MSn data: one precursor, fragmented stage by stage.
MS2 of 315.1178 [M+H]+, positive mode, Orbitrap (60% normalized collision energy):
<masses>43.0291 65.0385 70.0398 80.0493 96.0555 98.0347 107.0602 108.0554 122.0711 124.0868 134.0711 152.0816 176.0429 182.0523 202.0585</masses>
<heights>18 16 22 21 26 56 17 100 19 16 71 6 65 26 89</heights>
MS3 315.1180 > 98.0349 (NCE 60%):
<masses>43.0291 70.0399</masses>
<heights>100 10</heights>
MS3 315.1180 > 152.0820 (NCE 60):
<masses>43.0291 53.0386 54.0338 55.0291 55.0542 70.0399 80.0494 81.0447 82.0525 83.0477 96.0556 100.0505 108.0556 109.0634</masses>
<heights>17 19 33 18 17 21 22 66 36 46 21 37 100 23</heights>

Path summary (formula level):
C12H14F3N6O+ -(C9H10F3N3)-> C3H4N3O+
C12H14F3N6O+ -(C5H4F3N3)-> C7H10N3O+
1. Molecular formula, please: C12H13F3N6O
2. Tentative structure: FC(F)(F)c1ccnc(NCC2CCC(c3ncn[nH]3)O2)n1
